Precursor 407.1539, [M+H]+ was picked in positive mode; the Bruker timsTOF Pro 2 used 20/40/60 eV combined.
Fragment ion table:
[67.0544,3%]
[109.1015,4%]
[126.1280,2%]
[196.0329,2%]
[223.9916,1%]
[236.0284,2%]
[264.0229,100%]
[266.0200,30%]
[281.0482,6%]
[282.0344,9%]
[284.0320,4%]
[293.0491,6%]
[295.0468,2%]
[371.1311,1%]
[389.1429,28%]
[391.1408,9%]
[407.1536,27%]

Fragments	389.1429 C21H23ClFN2O2+, 293.0491 C14H11ClFN2O2+, 281.0482 C13H11ClFN2O2+, 264.0229 C13H8ClFNO2+, 109.1015 C8H13+
Formula	C21H24ClFN2O3
Smiles	O=C(NCC(O)C1CCCCC1)c1cn(C2CC2)c2cc(Cl)c(F)cc2c1=O
Name	7-chloro-N-(2-cyclohexyl-2-hydroxyethyl)-1-cyclopropyl-6-fluoro-4-oxo-1,4-dihydroquinoline-3-carboxamide
